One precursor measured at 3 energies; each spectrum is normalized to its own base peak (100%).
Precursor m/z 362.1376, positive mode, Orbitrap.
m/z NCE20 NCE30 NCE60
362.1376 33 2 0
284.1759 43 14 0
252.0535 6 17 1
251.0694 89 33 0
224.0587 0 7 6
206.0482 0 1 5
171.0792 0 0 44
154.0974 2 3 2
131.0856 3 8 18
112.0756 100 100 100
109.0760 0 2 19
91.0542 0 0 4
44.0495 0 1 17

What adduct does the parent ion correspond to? [M+H]+. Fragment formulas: 252.0535 C11H11ClN3O2+; 251.0694 C11H12ClN4O+; 171.0792 C10H9N3+; 112.0756 C6H10NO+; 109.0760 C6H9N2+; 44.0495 C2H6N+. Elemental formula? C17H20ClN5O2. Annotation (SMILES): Cc1cc(C)n(-c2ccc(Cl)c(C(=O)NC3CCN(C)C(=O)C3)n2)n1. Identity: 3-chloro-6-(3,5-dimethyl-1H-pyrazol-1-yl)-N-(1-methyl-2-oxopiperidin-4-yl)pyridine-2-carboxamide.
